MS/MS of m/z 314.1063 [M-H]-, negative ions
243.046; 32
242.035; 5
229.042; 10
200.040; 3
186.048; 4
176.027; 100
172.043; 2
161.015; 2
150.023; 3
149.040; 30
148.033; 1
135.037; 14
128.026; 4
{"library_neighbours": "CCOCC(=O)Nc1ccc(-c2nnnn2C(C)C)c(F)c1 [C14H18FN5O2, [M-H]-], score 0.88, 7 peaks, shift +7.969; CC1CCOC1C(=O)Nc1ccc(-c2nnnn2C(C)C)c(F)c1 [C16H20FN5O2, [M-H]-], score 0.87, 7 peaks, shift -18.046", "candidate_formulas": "C15H14FN5O2 (+1.3 ppm), C10H17F4N5S (-1.6 ppm), C9H20Cl2FN7 (-1.7 ppm), C15H22FNOS2 (+2.8 ppm); 42 CHNOPSFCl formulas within 10 ppm", "formula": "C15H14FN5O2", "fragments": "186.048 C10H5FN3-", "smiles": "CC(C)n1nnnc1-c1ccc(NC(=O)c2ccoc2)cc1F", "instrument": "Bruker timsTOF Pro 2", "collision_energy": "40 eV", "ccs": "175.2"}
